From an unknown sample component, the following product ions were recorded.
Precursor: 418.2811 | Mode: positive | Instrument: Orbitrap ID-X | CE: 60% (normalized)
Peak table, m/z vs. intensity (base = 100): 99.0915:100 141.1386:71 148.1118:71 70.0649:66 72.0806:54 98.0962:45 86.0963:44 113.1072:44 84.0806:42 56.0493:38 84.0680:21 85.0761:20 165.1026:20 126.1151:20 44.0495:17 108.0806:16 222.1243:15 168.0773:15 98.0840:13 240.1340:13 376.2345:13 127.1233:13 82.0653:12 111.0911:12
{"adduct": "[M+H]+", "formula": "C22H35N5O3", "smiles": "C1CN(CC#CCOC2CCN(c3cc(=O)n(C)c(=O)n3C)CC2)CCN1C(C)C"}
